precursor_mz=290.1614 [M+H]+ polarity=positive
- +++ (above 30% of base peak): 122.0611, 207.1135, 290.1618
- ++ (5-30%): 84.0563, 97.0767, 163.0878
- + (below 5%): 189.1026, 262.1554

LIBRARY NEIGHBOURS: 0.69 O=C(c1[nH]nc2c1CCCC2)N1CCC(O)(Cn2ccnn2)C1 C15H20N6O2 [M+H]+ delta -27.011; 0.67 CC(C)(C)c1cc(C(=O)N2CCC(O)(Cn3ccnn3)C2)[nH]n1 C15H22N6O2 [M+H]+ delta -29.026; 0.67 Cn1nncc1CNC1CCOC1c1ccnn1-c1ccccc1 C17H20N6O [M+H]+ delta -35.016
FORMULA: C14H19N5O2
SMILES: COc1ccc(C2OCCC2NCc2cnnn2C)cn1
INSTRUMENT: Bruker timsTOF Pro 2
COLLISION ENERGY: 20 eV
CCS: 158.1
